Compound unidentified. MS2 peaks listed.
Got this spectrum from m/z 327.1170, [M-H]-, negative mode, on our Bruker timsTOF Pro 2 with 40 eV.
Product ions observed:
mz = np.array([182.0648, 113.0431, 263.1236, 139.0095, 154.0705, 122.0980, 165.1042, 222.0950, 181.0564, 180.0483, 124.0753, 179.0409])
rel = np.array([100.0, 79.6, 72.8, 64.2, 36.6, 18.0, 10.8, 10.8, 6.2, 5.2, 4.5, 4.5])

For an [M-H]- ion, the uncharged species has mass 327.1170 + 1.0073 = 328.1243 Da.
61 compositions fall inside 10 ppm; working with C15H21FN2O3S (-4.3 ppm; RDBE 6).
Peak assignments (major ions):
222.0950 C12H16NOS-, loss of C3H4FNO2
182.0648 C9H12NOS-, loss of C6H8FNO2
181.0564 C9H11NOS-, loss of C6H9FNO2
180.0483 C9H10NOS-, loss of C6H10FNO2
179.0409 C9H9NOS-, loss of C6H11FNO2
139.0095 C6H5NOS-, loss of C9H15FNO2
Substructures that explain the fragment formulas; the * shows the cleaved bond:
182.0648 *C(=O)c1sc(C)nc1CC(C)C
181.0564 *C(=O)c1sc(C)nc1CC(C)C
180.0483 *C(=O)c1sc(C)nc1CC(C)C
139.0095 *Cc1nc(C)sc1C(*)=O
Spectrum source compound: C(F)C1(C(=O)O)CCN(C(=O)c2sc(C)nc2CC(C)C)C1, C15H21FN2O3S.
